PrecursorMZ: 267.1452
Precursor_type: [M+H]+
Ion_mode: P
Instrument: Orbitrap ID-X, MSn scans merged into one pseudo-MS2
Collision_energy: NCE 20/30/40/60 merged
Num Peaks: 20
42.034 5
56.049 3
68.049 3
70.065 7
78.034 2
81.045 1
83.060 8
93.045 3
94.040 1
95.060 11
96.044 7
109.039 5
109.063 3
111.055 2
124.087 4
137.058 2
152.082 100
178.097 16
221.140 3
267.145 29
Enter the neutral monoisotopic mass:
266.1379
State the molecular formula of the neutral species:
C12H18N4O3
SMILES:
COc1ccnc(N2CCN(C(C)C(=O)O)CC2)n1
